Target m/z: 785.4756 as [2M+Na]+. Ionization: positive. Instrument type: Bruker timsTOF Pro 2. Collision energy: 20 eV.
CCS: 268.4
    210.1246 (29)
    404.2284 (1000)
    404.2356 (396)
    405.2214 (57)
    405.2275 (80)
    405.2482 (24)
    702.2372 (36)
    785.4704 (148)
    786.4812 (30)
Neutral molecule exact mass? 381.2416. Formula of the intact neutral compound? C23H31N3O2. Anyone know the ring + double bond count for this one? 10. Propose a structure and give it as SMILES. CCN(c1ccccc1)c1ccc(CNC(=O)N2CC(C)C(C)(CO)C2)cc1. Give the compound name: N-({4-[ethyl(phenyl)amino]phenyl}methyl)-3-(hydroxymethyl)-3,4-dimethylpyrrolidine-1-carboxamide.
